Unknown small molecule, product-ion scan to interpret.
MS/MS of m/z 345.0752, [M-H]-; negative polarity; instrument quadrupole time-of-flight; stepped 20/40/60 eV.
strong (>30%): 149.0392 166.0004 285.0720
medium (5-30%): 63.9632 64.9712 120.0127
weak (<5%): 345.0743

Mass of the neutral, [M-H]- basis: 345.0752 + 1.0073 = 346.0825 Da
Of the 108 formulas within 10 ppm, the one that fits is C14H19FN2O3S2 (+1.1 ppm, RDBE 6).
Working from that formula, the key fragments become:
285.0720 C12H14FN2O3S-, loss of C2H4S
166.0004 C4H8NO2S2-, loss of C10H10FNO
149.0392 C4H9N2O2S-, loss of C10H9FOS
120.0127 C3H6NO2S-, loss of C11H12FNOS
64.9712 HO2S-, loss of C14H17FN2OS
The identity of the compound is c1(F)ccc(CC(=O)NCCS(=O)(=O)N2CCSCC2)cc1, formula C14H19FN2O3S2.
